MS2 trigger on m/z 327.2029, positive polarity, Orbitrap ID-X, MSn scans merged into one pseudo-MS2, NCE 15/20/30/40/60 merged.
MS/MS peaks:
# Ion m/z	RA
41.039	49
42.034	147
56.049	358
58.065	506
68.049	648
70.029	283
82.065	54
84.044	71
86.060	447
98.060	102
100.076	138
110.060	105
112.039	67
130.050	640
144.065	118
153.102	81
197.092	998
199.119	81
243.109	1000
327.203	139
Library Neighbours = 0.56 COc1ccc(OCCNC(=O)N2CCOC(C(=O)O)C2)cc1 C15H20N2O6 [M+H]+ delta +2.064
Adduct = [M+H]+
Candidate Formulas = C15H26N4O4 (+0.7 ppm), C13H28F2N4OS (+1.3 ppm), C12H27FN4O5 (-2.8 ppm), C10H27ClN8O2 (+3.3 ppm), C14H30O8 (+4.8 ppm); 13 CHNOPSFCl formulas within 5 ppm
Formula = C15H26N4O4
Fragments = 243.109 C9H15N4O4+, 130.050 C5H8NO3+, 86.060 C4H8NO+, 68.049 C4H6N+, 58.065 C3H8N+
Smiles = CC(C)CC(C)OC(=O)N1CCOC(Cn2cc(CO)nn2)C1
